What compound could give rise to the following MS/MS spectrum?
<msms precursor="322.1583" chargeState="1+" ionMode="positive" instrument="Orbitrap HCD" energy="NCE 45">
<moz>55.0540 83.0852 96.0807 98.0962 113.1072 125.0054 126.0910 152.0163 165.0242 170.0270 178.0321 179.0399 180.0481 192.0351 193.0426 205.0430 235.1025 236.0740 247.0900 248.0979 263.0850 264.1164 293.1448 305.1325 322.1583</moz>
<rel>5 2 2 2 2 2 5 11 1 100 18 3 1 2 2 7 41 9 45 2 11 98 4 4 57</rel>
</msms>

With [M+H]+ as the ion type, we get M = 322.1583 - 1.0073 = 321.1510.
The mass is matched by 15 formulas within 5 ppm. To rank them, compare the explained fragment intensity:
C16H23N3O2S -0.2 ppm, 100%
C9H20FN9OS +4.6 ppm, 61%
C11H24ClN7S +2.4 ppm, 55%
In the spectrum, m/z 263.0850 is attributed to C13H15N2O2S+ from C16H23N3O2S, which C9H20FN9OS cannot reproduce.
Most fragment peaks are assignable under C16H23N3O2S, so it is kept (-0.2 ppm, RDBE 7).
Main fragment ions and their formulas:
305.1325 C16H21N2O2S+, loss of ammonia (H3N)
264.1164 C13H18N3OS+, loss of C3H6O
263.0850 C13H15N2O2S+, loss of C3H9N
247.0900 C13H15N2OS+, loss of C3H9NO
205.0430 C10H9N2OS+, loss of C6H15NO
55.0540 C4H7+, loss of C12H17N3O2S
Rough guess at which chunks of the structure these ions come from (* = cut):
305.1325 *n1c(CCCCC)nc2sc3c(c2c1=O)CC(C)(C)OC3
264.1164 *Cc1sc2nc(CCCCC)n(N)c(=O)c2c1C*
263.0850 *CCc1nc2sc3c(c2c(=O)n1*)CC(C)(C)OC3
55.0540 *CCCC
The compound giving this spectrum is 3-amino-6,6-dimethyl-2-pentyl-3,5,6,8-tetrahydro-4H-pyrano[4',3':4,5]thieno[2,3-d]pyrimidin-4-one, C16H23N3O2S, SMILES C(CCCC)c1nc2sc3c(c2c(=O)n1N)CC(C)(C)OC3.
